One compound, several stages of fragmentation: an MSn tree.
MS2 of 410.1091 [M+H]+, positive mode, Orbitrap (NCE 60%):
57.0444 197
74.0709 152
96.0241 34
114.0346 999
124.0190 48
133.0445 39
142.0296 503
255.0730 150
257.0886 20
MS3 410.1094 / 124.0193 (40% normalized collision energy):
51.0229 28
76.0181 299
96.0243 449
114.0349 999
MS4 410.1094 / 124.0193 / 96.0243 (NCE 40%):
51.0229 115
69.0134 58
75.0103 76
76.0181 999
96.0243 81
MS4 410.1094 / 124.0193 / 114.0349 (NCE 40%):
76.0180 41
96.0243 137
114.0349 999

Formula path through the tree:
C17H18F2N5O3S+, minus C11H15FN4O2S gives C6H3FNO+, minus CO gives C5H3FN+
Which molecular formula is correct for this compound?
C17H17F2N5O3S
Identify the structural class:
Benzenoids > Benzene and substituted derivatives > Anilides
SMILES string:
CN1C(N)=NC(C)(c2cc(NC(=O)c3ccc(F)cn3)ccc2F)CS1(=O)=O
Library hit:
Verubecestat
